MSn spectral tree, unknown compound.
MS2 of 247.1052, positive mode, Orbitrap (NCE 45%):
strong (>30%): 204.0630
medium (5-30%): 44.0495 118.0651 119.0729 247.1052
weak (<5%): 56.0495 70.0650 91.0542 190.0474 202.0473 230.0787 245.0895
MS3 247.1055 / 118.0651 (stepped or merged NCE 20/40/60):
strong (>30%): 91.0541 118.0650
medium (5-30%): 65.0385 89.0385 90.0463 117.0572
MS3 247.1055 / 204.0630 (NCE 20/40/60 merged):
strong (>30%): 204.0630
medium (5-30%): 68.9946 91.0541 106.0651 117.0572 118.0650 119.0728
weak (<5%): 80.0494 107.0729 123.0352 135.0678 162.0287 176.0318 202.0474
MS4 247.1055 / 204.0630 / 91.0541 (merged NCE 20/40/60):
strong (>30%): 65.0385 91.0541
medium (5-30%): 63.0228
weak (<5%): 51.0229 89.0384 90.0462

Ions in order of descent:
C11H14F3N2O+, minus C3H6F3NO gives C8H8N+
C11H14F3N2O+, minus C2H5N gives C9H9F3NO+
Q: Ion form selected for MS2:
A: [M+H]+
Q: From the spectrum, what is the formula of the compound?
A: C11H13F3N2O
Q: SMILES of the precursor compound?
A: FC(F)(F)Oc1ccc(N2CCNCC2)cc1
